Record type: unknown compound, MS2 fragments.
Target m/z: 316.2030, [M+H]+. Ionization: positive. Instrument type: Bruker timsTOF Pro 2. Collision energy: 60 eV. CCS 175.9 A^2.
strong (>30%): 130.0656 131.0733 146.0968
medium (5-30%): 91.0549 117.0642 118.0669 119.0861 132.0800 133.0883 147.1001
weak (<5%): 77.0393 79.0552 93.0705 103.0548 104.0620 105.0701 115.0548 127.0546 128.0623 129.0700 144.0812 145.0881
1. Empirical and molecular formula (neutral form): C18H25N3O2
2. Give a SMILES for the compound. CC(=O)NC1CCCN(C(=O)CN2CCc3cccc(C)c32)C1
